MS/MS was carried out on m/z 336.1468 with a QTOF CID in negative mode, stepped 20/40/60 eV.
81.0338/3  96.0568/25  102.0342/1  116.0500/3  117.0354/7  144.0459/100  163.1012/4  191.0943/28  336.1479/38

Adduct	[M-H]-
Formula	C18H19N5O2
Fragments	191.0943 C9H11N4O-, 144.0459 C9H6NO-, 96.0568 C4H6N3-
Smiles	c1ccccc1-c1ncc(C(=O)NC2CCCn3nc(CC)nc32)o1
